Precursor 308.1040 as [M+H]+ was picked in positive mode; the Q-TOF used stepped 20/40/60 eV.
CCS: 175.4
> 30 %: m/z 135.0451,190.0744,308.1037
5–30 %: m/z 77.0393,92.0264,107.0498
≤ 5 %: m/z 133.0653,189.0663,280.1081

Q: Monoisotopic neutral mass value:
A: 307.0957
Q: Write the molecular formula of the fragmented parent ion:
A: C17H14N3O3+
Q: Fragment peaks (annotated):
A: 190.0744 C10H10N2O2+; 107.0498 C7H7O+; 77.0393 C6H5+
Q: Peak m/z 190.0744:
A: C10H10N2O2+
Q: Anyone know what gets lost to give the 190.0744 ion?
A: C7H4NO
Q: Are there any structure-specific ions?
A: 77.0393 = phenyl
Q: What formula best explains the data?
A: C17H13N3O3
Q: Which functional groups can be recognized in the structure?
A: methoxy, nitrile, benzene ring
Q: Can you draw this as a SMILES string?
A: COc1ccc(-c2nnc(COc3cccc(C#N)c3)o2)cc1
